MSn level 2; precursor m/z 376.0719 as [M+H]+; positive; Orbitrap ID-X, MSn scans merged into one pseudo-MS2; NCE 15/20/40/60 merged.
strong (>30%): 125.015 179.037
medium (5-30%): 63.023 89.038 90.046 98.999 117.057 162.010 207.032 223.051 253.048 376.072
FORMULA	C17H15Cl2N5O
FRAGMENTS	125.015 C7H6Cl+, 117.057 C8H7N+, 90.046 C7H6+, 89.038 C7H5+
SMILES	Cc1ccc(NC(=O)c2nnn(Cc3ccccc3Cl)c2N)c(Cl)c1
